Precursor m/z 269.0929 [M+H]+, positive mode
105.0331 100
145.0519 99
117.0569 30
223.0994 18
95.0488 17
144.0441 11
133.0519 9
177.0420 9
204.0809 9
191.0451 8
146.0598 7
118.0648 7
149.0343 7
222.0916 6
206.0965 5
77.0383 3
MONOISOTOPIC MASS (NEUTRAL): 268.0848
Possible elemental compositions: C10H15F3N2OS (-0.4 ppm), C12H13FN2O4 (-1.2 ppm), C13H17O4P (-3.1 ppm), C15H12N2O3 (+3.1 ppm); 12 CHNOPSFCl formulas within 5 ppm
Top-ranked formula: C15H12N2O3
Key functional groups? ketone, aniline nitrogen, nitro, benzene ring
Structure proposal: O=C(C=CNc1cccc([N+](=O)[O-])c1)c1ccccc1
Instrument: Orbitrap ID-X
Energy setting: NCE 45
